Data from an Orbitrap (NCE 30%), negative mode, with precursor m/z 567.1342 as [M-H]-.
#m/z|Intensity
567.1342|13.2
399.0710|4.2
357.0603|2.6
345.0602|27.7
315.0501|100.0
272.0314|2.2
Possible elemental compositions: C25H31Cl2FN6S2 (+0.4 ppm), C24H22F5N6O3P (+0.6 ppm), C25H24F4N4O5S (+2.0 ppm), C25H28O15 (-2.4 ppm), C33H23ClF6 (+3.9 ppm); 398 CHNOPSFCl formulas within 5 ppm
What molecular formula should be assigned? C25H28O15
Interpreted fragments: 399.0710 C20H15O9-; 345.0602 C17H13O8-; 315.0501 C16H11O7-
Double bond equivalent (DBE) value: 12
NPClassifier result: Shikimates and Phenylpropanoids; Xanthones; Plant xanthones
Tentative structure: COc1cc2c(=O)c3c(O)c(C4OC(COC5OCC(O)(CO)C5O)C(O)C(O)C4O)c(O)cc3oc2cc1O
Which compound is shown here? Polygalaxanthone III
Source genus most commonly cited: Polygala
